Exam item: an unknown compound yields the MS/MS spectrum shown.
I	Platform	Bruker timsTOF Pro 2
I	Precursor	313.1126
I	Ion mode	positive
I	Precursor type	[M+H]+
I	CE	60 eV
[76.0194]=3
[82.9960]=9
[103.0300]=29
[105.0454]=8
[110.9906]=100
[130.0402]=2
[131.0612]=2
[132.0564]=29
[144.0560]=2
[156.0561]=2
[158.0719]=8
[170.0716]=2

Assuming [M+H]+, subtracting the adduct gives 313.1126 - 1.0073 = 312.1053 Da for the neutral.
Tolerance 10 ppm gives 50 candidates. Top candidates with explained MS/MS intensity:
C13H17FN4O2S -1.0 ppm, 100%
C14H21N2O2PS -2.6 ppm, 100%
C16H16N4OS +2.7 ppm, 100%
C15H21ClN2OS -3.2 ppm, 100%
Tied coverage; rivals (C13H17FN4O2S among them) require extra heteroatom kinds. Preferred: C16H16N4OS, +2.7 ppm, RDBE 11.
Can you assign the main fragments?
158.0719 C9H8N3+, loss of C7H9NOS
132.0564 C7H6N3+, loss of C9H11NOS
110.9906 C5H3OS+, loss of C11H14N4
105.0454 C6H5N2+, loss of C10H12N2OS
103.0300 C6H3N2+, loss of C10H14N2OS
82.9960 C4H3S+, loss of C12H14N4O
76.0194 C5H2N+, loss of C11H15N3OS
Product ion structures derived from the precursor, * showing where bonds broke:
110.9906 *C(=O)c1cccs1
105.0454 *c1ccc(C#N)cn1
103.0300 *c1ccc(C#N)cn1
82.9960 *c1cccs1
Best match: N#Cc1ccc(N2CCC(NC(=O)c3cccs3)CC2)nc1 [C16H16N4OS]
